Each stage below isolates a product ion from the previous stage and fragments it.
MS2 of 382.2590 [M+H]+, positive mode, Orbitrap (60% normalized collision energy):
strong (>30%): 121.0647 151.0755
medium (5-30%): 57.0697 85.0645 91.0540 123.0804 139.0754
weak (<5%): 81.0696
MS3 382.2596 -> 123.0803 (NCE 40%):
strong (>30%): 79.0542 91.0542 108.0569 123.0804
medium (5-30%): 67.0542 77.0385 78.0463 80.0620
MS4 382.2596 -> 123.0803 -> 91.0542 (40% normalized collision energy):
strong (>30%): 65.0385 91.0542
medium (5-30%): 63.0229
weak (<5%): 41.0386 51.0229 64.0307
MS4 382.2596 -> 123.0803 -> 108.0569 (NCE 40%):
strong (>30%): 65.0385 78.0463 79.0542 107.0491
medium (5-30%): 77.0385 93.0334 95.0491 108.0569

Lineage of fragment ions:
C21H36NO5+ -(C13H25NO4)-> C8H11O+ -(CH4O)-> C7H7+
C21H36NO5+ -(C13H25NO4)-> C8H11O+ -(CH3)-> C7H8O+
formula	C21H35NO5
smiles	COc1ccc(OC)c(COCC(O)CN2C(C)(C)CC(O)CC2(C)C)c1
